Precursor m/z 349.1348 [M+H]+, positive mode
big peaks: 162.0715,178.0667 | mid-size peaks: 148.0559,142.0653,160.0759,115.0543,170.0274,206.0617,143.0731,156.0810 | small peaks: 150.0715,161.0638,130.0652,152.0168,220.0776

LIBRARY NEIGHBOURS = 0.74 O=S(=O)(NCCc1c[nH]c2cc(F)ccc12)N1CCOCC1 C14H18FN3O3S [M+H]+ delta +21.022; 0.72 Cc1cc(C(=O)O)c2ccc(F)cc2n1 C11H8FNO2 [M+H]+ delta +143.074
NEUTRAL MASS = 348.1274
CANDIDATE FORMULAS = C21H17FN2O2 (+0.3 ppm), C12H26ClFN2O4S (-3.0 ppm), C10H20ClF3N6O2 (-3.8 ppm), C14H14F2N8O (+4.8 ppm); 44 CHNOPSFCl formulas within 5 ppm
FORMULA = C21H17FN2O2
DIAGNOSTIC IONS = 130.0652 = indolylmethyl (quinolinium)
SMILES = Cc1c(Cc2ccc3ccccc3n2)c2cc(F)ccc2n1CC(=O)O
INSTRUMENT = Orbitrap ID-X
COLLISION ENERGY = NCE 60
